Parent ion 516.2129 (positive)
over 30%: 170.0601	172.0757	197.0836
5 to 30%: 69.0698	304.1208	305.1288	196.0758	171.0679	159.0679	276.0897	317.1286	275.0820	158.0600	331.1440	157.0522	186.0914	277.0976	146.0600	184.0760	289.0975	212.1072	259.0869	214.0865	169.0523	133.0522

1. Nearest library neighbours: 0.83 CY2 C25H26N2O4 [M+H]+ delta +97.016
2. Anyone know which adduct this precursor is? [M]+
3. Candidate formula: C29H30N3O6+
4. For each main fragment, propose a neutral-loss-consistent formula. 304.1208 C19H16N2O2+; 197.0836 C13H11NO+; 172.0757 C11H10NO+; 170.0601 C11H8NO+; 69.0698 C5H9+
5. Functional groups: imide, aniline nitrogen, benzene ring
6. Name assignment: CY2-SE
7. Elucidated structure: CCN1C(=CC=Cc2oc3ccccc3[n+]2CCCCCC(=O)ON2C(=O)CCC2=O)Oc2ccccc21
8. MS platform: Orbitrap ID-X
9. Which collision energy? 60% (normalized)
